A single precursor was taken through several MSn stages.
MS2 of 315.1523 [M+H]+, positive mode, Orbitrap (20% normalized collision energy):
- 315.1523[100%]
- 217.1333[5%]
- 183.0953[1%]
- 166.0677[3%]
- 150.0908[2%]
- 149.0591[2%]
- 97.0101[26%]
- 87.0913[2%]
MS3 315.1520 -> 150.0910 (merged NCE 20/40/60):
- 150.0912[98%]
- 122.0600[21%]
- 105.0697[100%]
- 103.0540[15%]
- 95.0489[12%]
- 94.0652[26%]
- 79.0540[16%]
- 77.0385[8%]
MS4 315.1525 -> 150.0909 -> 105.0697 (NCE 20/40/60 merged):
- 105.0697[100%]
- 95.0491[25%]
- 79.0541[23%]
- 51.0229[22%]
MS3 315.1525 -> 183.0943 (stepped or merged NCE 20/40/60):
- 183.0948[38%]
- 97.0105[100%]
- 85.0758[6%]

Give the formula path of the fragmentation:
C18H23N2OS+ -(C9H11NS)-> C9H12NO+ -(CH3NO)-> C8H9+
C18H23N2OS+ -(C9H8O)-> C9H15N2S+
formula: C18H22N2OS
smiles: Cc1cccc(CC(=O)NC2CCN(Cc3ccsc3)C2)c1
